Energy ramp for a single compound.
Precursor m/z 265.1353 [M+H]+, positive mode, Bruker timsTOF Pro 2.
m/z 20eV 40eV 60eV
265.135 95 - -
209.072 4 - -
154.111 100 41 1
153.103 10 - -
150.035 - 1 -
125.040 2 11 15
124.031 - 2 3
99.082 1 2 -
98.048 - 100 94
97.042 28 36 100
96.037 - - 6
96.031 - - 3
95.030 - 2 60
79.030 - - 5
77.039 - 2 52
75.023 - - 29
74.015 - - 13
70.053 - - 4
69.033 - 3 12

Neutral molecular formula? C14H17FN2O2. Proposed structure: CC(C)(C)Cc1nnc(COc2ccccc2F)o1.
